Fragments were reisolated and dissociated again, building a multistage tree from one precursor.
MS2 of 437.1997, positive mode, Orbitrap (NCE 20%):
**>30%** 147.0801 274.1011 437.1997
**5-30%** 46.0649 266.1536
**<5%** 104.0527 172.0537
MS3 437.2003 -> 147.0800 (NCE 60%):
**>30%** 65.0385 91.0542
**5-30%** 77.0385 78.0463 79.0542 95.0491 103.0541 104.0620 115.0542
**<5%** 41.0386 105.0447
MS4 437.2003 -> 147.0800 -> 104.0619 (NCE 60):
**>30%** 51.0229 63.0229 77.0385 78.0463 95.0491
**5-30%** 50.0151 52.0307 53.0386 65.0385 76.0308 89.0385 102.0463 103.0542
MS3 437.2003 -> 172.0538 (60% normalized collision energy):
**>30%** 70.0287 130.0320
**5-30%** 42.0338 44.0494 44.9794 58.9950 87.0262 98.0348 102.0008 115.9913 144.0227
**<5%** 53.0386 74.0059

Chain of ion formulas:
C24H29N4O2S+ -(C14H18N4OS)-> C10H11O+ -(C2H3O)-> C8H8+
C24H29N4O2S+ -(C18H19NO)-> C6H10N3OS+
{"adduct": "[M+H]+", "formula": "C24H28N4O2S", "smiles": "CC(C)c1ccc(C(=O)NC(Cc2ccccc2)c2nnc(N3CCSCC3)o2)cc1"}
